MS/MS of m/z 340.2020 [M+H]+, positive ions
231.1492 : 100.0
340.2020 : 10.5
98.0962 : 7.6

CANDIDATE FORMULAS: C20H25N3O2 (+0.1 ppm), C10H23F2N9O2 (+1.3 ppm), C15H26ClN7 (+2.7 ppm), C18H30NO3P (-4.7 ppm); 14 CHNOPSFCl formulas within 5 ppm
FORMULA: C20H25N3O2
SMILES: Cc1ccccc1OCC(=O)NCC1CCN(c2ccncc2)CC1
INSTRUMENT: Orbitrap ID-X
COLLISION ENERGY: 15% (normalized)
